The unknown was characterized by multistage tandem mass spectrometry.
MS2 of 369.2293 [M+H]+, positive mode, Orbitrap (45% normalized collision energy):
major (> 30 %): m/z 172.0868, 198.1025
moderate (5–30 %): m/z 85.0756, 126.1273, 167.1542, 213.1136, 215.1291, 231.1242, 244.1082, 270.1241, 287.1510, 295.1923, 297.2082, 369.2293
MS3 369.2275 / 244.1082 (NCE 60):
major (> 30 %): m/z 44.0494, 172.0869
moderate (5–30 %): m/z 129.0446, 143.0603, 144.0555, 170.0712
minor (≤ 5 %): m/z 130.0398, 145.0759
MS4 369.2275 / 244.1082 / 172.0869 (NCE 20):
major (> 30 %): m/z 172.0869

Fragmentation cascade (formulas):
C21H29N4O2+, minus C8H15N gives C13H14N3O2+, minus C3H4O2 gives C10H10N3+
Q: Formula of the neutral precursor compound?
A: C21H28N4O2
Q: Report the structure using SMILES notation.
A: CCOC(=O)c1nc(N2CCN(C3CCCCC3)CC2)c2ccccc2n1
